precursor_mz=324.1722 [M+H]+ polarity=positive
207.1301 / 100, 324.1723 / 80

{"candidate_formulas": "C18H26ClNO2 (-0.9 ppm), C16H22FN3O3 (+1.2 ppm), C11H22F5N3O2 (+5.3 ppm), C16H25N3O2S (-5.6 ppm), C9H25N9S2 (-7.8 ppm); 28 CHNOPSFCl formulas within 10 ppm", "formula": "C16H22FN3O3", "precursor_ion": "C16H23FN3O3+", "fragments": "207.1301 C12H16FN2+", "rdbe": "7", "smiles": "CC(NC(=O)C(C)N1CCN(c2ccc(F)cc2)CC1)C(=O)O", "instrument": "Bruker timsTOF Pro 2", "collision_energy": "20 eV", "ccs": "179.0"}
